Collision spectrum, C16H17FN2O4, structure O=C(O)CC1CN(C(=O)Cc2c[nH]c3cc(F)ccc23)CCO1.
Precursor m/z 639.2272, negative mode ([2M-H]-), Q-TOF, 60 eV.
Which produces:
98.061 (3)
144.067 (68)
146.042 (13)
148.057 (13)
174.036 (84)
192.046 (28)
245.109 (12)
247.125 (2)
275.120 (100)
319.110 (48)
CCS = 243.7
